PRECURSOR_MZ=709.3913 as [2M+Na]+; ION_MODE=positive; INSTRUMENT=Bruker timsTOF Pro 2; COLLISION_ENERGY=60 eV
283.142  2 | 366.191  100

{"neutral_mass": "343.2008", "formula": "C18H25N5O2", "precursor_ion": "C36H50N10NaO4+", "rdbe": "9", "smiles": "COC1CC(c2nncn2C)N(CC(=O)NCc2ccccc2C)C1"}
